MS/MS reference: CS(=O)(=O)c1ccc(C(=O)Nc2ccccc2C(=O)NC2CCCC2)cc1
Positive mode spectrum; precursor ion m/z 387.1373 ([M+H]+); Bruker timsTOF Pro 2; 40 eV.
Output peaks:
<peaks>
picco 69.070: 3 <C5H9+>
picco 86.096: 16 <C5H12N+>
picco 121.029: 9
picco 146.024: 16 <C8H4NO2+>
picco 183.012: 50 <C8H7O3S+>
picco 185.012: 2
picco 223.063: 12 <C14H9NO2+>
picco 224.070: 8 <C14H10NO2+>
picco 239.057: 3
picco 302.049: 100 <C15H12NO4S+>
picco 304.046: 8
</peaks>
CCS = 202.7
